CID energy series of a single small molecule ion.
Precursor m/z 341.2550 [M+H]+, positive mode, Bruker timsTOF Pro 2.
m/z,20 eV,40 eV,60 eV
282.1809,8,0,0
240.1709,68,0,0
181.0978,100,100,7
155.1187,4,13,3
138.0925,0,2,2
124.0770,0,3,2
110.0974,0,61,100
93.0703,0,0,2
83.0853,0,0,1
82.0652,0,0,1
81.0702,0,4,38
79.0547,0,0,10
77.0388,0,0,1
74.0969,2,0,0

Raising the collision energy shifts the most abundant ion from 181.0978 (C9H13N2O2+) to 110.0974 (C7H12N+).
{"fragments": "240.1709 C12H22N3O2+; 181.0978 C9H13N2O2+; 155.1187 C8H15N2O+; 110.0974 C7H12N+; 81.0702 C6H9+", "formula": "C17H32N4O3", "smiles": "CCCNC(=O)NC(=O)CNC1(C(=O)N(CC)CC)CCCCC1", "name": "N,N-diethyl-1-({2-oxo-2-[(propylcarbamoyl)amino]ethyl}amino)cyclohexane-1-carboxamide"}
